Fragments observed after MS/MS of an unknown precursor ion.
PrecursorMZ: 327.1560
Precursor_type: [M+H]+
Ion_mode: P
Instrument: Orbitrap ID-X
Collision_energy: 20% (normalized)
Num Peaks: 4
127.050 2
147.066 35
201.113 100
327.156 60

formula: C16H18N6O2
groups: methoxy, piperidine, imidazole, pyrimidine
smiles: COc1cnc(OC2CCN(c3ccc4nccn4n3)CC2)nc1
